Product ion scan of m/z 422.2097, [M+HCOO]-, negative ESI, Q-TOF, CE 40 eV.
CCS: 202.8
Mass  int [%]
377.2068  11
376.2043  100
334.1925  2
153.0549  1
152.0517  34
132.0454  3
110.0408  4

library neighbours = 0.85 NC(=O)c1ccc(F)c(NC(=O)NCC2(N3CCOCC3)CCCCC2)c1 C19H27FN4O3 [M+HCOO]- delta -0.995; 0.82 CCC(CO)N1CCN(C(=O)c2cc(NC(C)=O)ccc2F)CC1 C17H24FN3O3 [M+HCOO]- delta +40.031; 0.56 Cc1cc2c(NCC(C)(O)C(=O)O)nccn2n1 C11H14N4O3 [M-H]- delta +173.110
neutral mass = 377.2115
candidate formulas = C20H28FN3O3 (+0.1 ppm), C20H31N3O2S (-5.8 ppm), C20H28F5N (-7.1 ppm), C16H24FN9O (+7.2 ppm), C12H29F2N5O6 (+7.7 ppm); 42 CHNOPSFCl formulas within 10 ppm
formula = C20H28FN3O3
fragments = 376.2043 C20H27FN3O3-, 152.0517 C8H7FNO-, 132.0454 C8H6NO-, 110.0408 C6H5FN-
smiles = CC(=O)Nc1ccc(F)c(C(=O)NCC2(N3CCOCC3)CCCCC2)c1
